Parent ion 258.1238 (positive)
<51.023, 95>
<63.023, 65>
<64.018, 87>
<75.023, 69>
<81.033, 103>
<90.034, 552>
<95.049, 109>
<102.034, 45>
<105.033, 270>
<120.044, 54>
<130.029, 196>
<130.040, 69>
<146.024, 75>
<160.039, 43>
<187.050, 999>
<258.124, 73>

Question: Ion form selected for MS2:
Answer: [M+H]+
Question: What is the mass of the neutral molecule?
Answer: 257.1164
Question: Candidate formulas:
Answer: C14H15N3O2 (+0.4 ppm), C7H15N9S (-2.3 ppm), C11H19ClF3N (+2.8 ppm); 8 CHNOPSFCl formulas within 5 ppm
Question: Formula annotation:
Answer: C14H15N3O2
Question: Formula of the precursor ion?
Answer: C14H16N3O2+
Question: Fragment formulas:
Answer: 187.050 C10H7N2O2+; 130.029 C8H4NO+; 105.033 C7H5O+; 90.034 C6H4N+; 81.033 C5H5O+
Question: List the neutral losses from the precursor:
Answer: C4H9N (pyrrolidine) to 187.050
Question: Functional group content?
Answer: amide; benzene ring; pyrrolidine
Question: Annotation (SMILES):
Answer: Cc1nnc(-c2ccccc2C(=O)N2CCCC2)o1
Question: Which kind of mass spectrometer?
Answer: Orbitrap ID-X, MSn scans merged into one pseudo-MS2
Question: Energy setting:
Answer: stepped or merged NCE 20/30/40/60
